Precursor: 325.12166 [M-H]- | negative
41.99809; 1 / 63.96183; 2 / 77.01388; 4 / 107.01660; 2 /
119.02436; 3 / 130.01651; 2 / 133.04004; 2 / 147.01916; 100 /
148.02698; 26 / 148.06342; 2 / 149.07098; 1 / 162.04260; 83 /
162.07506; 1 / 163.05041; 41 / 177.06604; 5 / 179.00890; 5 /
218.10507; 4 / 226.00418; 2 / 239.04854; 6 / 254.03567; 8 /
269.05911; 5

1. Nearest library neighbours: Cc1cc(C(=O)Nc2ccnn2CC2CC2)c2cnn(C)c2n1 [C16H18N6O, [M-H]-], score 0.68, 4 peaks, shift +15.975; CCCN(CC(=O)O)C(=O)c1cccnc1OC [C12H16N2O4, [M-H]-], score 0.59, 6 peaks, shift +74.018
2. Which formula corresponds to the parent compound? C15H22N2O4S
3. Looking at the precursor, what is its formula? C15H21N2O4S-
4. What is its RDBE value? 6
5. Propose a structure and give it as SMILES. CC(C)S(=O)(=O)Nc1ccc2c(c1)OCC(C)(C)C(=O)N2C
6. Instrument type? Orbitrap ID-X
7. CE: NCE 60%
